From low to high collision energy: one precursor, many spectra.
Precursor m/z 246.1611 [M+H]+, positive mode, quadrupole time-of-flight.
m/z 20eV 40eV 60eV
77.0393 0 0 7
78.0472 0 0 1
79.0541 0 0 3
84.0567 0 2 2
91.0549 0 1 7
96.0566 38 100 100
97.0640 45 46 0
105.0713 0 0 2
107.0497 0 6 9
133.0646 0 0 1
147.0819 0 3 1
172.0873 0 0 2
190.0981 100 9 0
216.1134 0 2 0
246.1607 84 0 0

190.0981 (C10H12N3O+) dominates at low energy and 96.0566 (C4H6N3+) at high energy.
- Top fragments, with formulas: 190.0981 C10H12N3O+, 96.0566 C4H6N3+
- From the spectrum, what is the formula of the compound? C14H19N3O
- Assigned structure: Cn1ncnc1COc1ccccc1C(C)(C)C
- Compound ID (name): 5-[(2-tert-butylphenoxy)methyl]-1-methyl-1H-1,2,4-triazole
